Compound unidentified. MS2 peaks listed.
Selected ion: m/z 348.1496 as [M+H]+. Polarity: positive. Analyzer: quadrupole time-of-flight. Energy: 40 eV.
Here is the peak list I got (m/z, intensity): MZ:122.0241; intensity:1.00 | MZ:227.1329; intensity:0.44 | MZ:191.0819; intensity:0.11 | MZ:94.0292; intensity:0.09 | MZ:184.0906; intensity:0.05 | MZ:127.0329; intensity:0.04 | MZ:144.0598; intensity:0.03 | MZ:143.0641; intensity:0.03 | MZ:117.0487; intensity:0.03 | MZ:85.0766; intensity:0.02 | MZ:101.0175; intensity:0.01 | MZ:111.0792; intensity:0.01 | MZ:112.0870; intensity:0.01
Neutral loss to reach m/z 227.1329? C6H3NO2. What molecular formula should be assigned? C16H21N5O2S. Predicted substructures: amide; aniline nitrogen; pyridine; piperazine. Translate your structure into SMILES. CC(C)Cc1nsc(N2CCN(C(=O)c3ccc(=O)[nH]c3)CC2)n1.
